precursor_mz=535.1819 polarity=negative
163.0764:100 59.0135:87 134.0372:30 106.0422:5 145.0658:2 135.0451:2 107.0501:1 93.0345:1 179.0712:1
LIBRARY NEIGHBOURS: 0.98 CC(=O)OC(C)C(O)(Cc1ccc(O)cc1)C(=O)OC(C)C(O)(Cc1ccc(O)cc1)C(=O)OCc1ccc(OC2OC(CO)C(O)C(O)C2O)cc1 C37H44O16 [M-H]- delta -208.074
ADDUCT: [M-H]-
NEUTRAL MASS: 536.1894
FORMULA: C26H32O12
DIAGNOSTIC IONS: 59.0135 = acetate or sugar cross-ring ion
GROUPS: ester, phenol, alcohol, glycoside, benzene ring
SMILES: CC(=O)OC(C)C(O)(Cc1ccc(O)cc1)C(=O)OCc1ccc(OC2OC(CO)C(O)C(O)C2O)cc1
INSTRUMENT: Orbitrap ID-X
COLLISION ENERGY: NCE 60
